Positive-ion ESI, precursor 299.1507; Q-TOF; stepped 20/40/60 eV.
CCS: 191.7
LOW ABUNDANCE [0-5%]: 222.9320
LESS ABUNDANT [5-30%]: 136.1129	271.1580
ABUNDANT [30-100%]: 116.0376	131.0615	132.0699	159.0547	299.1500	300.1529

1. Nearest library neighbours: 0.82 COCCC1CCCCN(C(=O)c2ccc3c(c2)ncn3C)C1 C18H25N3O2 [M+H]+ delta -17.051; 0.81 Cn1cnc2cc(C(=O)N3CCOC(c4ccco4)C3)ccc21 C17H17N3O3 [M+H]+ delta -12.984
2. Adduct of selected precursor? [M+H]+
3. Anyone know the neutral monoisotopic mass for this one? 298.1430
4. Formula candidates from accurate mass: C16H18N4O2 (+1.5 ppm), C15H23ClN2O2 (-4.6 ppm), C9H23N4O5P (+9.4 ppm); 28 CHNOPSFCl formulas within 10 ppm
5. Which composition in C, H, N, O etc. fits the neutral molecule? C16H18N4O2
6. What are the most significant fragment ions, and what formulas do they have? 159.0547 C9H7N2O+; 131.0615 C8H7N2+; 116.0376 C7H4N2+
7. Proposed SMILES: Cn1cnc2cc(C(=O)N3CCN(C4CC4)C(=O)C3)ccc21
